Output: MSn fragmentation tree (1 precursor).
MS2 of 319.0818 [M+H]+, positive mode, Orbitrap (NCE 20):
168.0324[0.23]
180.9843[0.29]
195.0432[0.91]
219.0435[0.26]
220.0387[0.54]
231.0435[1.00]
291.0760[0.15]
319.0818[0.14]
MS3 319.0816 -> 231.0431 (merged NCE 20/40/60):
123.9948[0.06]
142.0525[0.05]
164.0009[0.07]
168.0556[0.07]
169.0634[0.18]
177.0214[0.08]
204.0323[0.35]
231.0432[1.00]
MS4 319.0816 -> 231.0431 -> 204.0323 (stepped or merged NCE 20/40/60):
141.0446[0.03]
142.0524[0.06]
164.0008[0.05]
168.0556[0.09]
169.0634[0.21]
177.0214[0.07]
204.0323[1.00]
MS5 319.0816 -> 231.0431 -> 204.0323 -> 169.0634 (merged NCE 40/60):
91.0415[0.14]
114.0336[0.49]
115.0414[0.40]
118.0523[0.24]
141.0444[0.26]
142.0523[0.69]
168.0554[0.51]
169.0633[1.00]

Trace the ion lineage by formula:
C12H12ClN8O+ -(CH4N4O)-> C11H8ClN4+ -(CHN)-> C10H7ClN3+ -(Cl)-> C10H7N3+
Q: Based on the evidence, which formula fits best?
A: C12H11ClN8O
Q: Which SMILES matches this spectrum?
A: n1cncn1-c1ccc(Cl)cc1NC(=O)CCn1cnnn1
